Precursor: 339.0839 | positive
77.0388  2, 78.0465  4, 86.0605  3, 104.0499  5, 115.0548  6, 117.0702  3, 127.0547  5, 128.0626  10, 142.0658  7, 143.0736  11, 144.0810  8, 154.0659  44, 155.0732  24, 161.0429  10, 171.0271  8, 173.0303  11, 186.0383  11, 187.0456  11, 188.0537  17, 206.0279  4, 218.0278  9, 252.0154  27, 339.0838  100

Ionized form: [M+H]+. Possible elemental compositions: C15H18N2O3S2 (+2.2 ppm), C8H7F5N10 (-2.7 ppm), C13H15FN6S2 (-5.2 ppm), C14H13F2N4O2P (+6.5 ppm), C13H9F3N6O2 (+8.0 ppm); 109 CHNOPSFCl formulas within 10 ppm. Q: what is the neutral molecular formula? C15H18N2O3S2. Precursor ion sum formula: C15H19N2O3S2+. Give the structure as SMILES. O=S(=O)(Nc1cccc(CN2CCOCC2)c1)c1cccs1. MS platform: Bruker timsTOF Pro 2. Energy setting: stepped 20/40/60 eV. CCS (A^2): 174.0.
